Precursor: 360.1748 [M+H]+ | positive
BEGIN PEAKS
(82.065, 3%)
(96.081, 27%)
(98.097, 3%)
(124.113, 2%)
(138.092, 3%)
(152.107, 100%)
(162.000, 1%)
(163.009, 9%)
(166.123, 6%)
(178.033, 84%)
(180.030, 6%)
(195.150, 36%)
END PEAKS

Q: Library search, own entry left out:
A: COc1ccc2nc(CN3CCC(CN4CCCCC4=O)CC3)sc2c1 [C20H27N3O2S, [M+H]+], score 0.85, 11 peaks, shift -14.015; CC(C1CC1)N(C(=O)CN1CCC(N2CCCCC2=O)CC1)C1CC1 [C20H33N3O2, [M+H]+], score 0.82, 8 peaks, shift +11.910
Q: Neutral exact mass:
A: 359.1667
Q: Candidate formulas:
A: C17H19F2N7 (+1.5 ppm), C19H25N3O2S (+2.2 ppm), C24H25NS (-9.0 ppm); 64 CHNOPSFCl formulas within 10 ppm
Q: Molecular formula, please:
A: C19H25N3O2S
Q: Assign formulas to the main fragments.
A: 195.150 C11H19N2O+, 178.033 C9H8NOS+, 152.107 C9H14NO+
Q: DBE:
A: 9
Q: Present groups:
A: lactam; methoxy; tertiary amine; benzene ring; piperidine; thiazole
Q: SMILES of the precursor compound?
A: COc1ccc2nc(CN3CCC(N4CCCCC4=O)CC3)sc2c1
Q: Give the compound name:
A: 1'-[(6-methoxy-1,3-benzothiazol-2-yl)methyl]-[1,4'-bipiperidin]-2-one
Q: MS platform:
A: Bruker timsTOF Pro 2
Q: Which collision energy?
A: 40 eV
Q: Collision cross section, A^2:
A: 189.3
